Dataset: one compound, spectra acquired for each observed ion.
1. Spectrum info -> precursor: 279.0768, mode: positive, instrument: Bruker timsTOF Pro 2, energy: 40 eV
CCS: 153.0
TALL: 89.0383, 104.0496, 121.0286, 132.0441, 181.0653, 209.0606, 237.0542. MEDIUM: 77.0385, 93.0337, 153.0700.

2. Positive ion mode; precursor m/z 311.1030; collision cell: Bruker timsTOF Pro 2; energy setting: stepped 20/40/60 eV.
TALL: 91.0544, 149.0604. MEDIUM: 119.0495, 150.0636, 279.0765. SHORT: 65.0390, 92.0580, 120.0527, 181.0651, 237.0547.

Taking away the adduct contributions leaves 310.0957 from 279.0768 as [M+H-CH3OH]+, 310.0957 from 311.1030 as [M+H]+.
Determine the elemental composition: C17H14N2O4. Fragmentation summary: from the [M+H-CH3OH]+ precursor, 209.0606 C14H9O2+; 181.0653 C13H9O+; 121.0286 C7H5O2+; 89.0383 C7H5+; 77.0385 C6H5+. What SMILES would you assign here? COC(=O)c1ccccc1COc1ccccc1-c1nnco1. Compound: methyl 2-{[2-(1,3,4-oxadiazol-2-yl)phenoxy]methyl}benzoate.
